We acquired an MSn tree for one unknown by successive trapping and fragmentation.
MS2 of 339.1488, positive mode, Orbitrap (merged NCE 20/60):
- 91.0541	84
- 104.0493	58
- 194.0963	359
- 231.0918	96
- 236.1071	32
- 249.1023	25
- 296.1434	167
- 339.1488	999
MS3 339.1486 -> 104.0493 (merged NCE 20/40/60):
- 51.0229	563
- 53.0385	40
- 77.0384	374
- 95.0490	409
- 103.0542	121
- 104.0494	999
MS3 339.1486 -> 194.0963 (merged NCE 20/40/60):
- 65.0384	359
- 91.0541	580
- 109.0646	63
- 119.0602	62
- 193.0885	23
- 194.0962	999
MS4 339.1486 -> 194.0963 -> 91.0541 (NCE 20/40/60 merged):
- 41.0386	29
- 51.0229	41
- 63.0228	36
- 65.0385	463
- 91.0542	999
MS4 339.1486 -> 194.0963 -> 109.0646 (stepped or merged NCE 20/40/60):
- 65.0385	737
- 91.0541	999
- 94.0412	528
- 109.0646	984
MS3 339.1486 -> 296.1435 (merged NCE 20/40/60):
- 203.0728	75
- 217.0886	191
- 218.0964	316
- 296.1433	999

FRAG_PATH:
C23H19N2O+ -(CHNO)-> C22H18N+
- Adduct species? [M+H]+
- Molecular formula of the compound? C23H18N2O
- Which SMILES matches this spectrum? Cc1ccc(-n2c(-c3ccccc3)cc(-c3ccccc3)nc2=O)cc1
- State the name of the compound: 1-(4-methylphenyl)-4,6-diphenylpyrimidin-2-one
